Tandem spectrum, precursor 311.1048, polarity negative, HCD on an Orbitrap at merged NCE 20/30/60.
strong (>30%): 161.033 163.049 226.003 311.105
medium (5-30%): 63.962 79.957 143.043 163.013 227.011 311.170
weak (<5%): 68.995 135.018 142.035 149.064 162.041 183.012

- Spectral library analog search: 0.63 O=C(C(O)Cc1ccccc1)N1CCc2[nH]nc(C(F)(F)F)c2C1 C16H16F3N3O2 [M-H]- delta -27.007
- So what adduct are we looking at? [M-H]-
- Assigned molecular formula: C12H19F3N2O2S
- For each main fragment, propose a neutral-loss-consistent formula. 226.003 C6H5F3N2O2S-; 163.049 C6H6F3N2-; 161.033 C6H4F3N2-
- Structure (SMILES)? CC(C)C(C)(C)S(=O)(=O)Cc1cc(C(F)(F)F)nn1C
